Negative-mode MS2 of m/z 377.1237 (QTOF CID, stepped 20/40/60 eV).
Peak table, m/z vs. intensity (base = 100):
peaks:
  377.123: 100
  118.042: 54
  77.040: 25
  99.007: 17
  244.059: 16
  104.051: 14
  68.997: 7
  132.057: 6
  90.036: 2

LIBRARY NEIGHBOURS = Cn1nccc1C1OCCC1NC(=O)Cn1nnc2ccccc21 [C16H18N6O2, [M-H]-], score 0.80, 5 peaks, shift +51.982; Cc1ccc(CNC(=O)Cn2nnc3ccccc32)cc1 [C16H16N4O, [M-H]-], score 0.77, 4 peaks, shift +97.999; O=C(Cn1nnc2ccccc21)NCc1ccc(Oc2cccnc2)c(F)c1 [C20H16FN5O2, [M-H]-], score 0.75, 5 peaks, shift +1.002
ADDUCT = [M-H]-
FORMULA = C18H17F3N4O2
FRAGMENTS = 244.059 C11H9F3NO2-; 118.042 C6H4N3-; 104.051 C7H6N-; 99.007 C2H2F3O-; 77.040 C3H6FO-
SMILES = O=C(Cn1nnc2ccccc21)NCc1ccc(COCC(F)(F)F)cc1
